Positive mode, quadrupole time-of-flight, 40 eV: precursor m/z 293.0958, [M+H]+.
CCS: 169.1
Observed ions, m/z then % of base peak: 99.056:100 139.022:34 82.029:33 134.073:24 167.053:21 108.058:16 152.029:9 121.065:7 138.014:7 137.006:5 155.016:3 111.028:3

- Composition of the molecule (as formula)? C14H16N2O3S
- Which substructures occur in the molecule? amide; methoxy; thioether; benzene ring
- Connectivity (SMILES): c1cc(OC)ccc1SC(C)C(=O)Nc1cc(C)no1
